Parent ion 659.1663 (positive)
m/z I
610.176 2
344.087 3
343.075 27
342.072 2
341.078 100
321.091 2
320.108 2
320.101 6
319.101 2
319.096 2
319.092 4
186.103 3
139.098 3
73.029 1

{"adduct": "[2M+Na]+", "neutral_mass": "318.0884", "formula": "C15H15ClN4O2", "rdbe": "10", "smiles": "O=C(NCc1nnc2n1CCC2)C1Cc2cc(Cl)ccc2O1", "instrument": "Bruker timsTOF Pro 2", "collision_energy": "40 eV", "ccs": "243.3"}
